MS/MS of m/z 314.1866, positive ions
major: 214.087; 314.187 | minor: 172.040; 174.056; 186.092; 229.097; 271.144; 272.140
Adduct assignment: [M+H]+. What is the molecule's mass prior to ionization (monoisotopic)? 313.1790. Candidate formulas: C18H23N3O2 (+0.9 ppm), C10H27N5O4S (+3.0 ppm), C13H23F4N3O (+5.1 ppm), C12H28ClN3O4 (+7.9 ppm); 26 CHNOPSFCl formulas within 10 ppm. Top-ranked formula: C18H23N3O2. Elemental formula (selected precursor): C18H24N3O2+. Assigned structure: CCCOc1nc2ccccc2cc1C(=O)N1CCCNCC1. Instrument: Bruker timsTOF Pro 2. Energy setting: 20 eV. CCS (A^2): 177.3.
